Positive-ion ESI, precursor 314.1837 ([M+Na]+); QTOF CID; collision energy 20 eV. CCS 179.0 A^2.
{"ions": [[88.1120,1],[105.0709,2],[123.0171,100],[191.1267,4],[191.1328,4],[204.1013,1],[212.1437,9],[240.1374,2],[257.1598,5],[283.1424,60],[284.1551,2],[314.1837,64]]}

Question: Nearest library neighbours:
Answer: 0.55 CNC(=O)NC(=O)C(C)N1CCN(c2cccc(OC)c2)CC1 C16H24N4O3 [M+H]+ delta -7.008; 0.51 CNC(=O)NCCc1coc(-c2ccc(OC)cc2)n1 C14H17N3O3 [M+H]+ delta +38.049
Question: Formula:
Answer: C16H25N3O2
Question: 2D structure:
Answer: CCC(NCC(=O)NC(=O)NC)C(C)(C)c1ccccc1
